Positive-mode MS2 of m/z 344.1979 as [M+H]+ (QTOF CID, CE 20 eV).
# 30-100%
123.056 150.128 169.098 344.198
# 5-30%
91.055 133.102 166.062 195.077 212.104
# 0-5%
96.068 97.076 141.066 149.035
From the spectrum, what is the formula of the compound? C19H25N3O3. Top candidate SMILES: CCOC(=O)c1cc(NC(=O)NC(C)CCc2ccccc2)cn1C. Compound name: ethyl 1-methyl-4-{[(4-phenylbutan-2-yl)carbamoyl]amino}-1H-pyrrole-2-carboxylate.
